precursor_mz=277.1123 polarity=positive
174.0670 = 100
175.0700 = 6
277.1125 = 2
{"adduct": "[M+H]+", "candidate_formulas": "C8H19F2N2O4P (-0.1 ppm), C13H22ClO2P (+1.6 ppm), C13H16N4OS (+2.0 ppm); 24 CHNOPSFCl formulas within 10 ppm", "formula": "C13H16N4OS", "fragments": "174.0670 C9H8N3O+", "rdbe": "8", "smiles": "Cn1ncc(C(=O)N2CCSCC2)c1-n1cccc1", "name": "4-[1-methyl-5-(1H-pyrrol-1-yl)-1H-pyrazole-4-carbonyl]thiomorpholine", "instrument": "Bruker timsTOF Pro 2", "collision_energy": "20 eV", "ccs": "158.9"}
